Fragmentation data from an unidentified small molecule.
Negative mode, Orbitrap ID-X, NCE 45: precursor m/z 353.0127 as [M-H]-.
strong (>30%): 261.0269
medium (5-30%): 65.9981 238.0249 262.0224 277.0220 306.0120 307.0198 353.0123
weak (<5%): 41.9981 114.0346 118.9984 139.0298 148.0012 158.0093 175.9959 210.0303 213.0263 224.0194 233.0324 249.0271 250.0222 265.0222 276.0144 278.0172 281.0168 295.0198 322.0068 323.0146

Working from [M-H]-: M = 353.0127 + 1.0073 = 354.0200 Da.
The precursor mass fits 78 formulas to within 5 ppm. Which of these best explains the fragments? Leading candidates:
C11H10N6O4S2 -1.5 ppm, 83%
C17H8FN2O4P -1.7 ppm, 83%
C11H16ClN2O5PS -1.8 ppm, 90%
C12H16Cl2N2O4S -2.3 ppm, 91%
C13H5F3N4O5 -3.5 ppm, 100%
Alternative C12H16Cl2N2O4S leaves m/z 238.0249 unexplained; C13H5F3N4O5 annotates it as C12H4N3O3-.
Result: C13H5F3N4O5 explains the most MS/MS signal at -3.5 ppm, RDBE 12.
Proposed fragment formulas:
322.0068 C13H3F3N3O4-, loss of HNO
307.0198 C13H4F3N3O3-, loss of a nitro radical (NO2)
306.0120 C13H3F3N3O3-, loss of HNO2
277.0220 C13H4F3N2O2-, loss of N2O3
262.0224 C12H3F3N3O-, loss of CHNO4
261.0269 C13H4F3N2O-, loss of N2O4
238.0249 C12H4N3O3-, loss of CF3NO2
These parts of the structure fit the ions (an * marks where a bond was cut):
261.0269 *c1cccc(-c2[nH]c(=O)c(C#N)c(C(F)(F)F)c2*)c1
The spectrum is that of SynuClean-D, C13H5F3N4O5, SMILES FC(F)(F)c1c([N+](=O)[O-])c(-c2cccc([N+](=O)[O-])c2)[nH]c(=O)c1C#N.
